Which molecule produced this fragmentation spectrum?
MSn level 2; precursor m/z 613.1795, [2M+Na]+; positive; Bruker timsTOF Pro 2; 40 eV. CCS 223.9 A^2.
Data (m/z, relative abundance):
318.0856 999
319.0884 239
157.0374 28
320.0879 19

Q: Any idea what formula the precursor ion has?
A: C32H26N6NaO6+
Q: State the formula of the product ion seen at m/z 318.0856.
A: C16H13N3NaO3+
Q: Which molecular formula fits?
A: C16H13N3O3
Q: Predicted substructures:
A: nitrile, pyridine, furan
Q: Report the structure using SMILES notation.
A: Cc1ccn(Cc2nc(-c3ccco3)oc2C)c(=O)c1C#N
Q: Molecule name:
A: 1-{[2-(furan-2-yl)-5-methyl-1,3-oxazol-4-yl]methyl}-4-methyl-2-oxo-1,2-dihydropyridine-3-carbonitrile
